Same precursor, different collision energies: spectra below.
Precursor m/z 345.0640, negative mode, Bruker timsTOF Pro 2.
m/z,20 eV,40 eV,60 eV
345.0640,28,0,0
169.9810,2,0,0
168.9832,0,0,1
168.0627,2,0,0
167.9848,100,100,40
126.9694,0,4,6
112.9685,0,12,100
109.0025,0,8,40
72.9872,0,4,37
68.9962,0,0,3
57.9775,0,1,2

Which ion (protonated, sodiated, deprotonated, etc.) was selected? [M-H]-
Propose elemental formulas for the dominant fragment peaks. 167.9848 C3HF3N3S-
Which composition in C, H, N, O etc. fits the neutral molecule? C13H13F3N4O2S
Suggested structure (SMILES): c1(C(F)(F)F)nnc(NC(=O)NC(CO)Cc2ccccc2)s1
